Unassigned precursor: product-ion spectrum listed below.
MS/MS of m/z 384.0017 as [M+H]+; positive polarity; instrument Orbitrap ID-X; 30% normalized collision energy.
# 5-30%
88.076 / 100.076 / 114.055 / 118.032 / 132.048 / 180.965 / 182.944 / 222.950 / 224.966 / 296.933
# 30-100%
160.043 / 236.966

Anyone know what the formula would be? C14H14BrN3O3S. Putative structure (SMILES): O=C(CSc1nnc(-c2cccc(Br)c2)o1)N1CCOCC1.
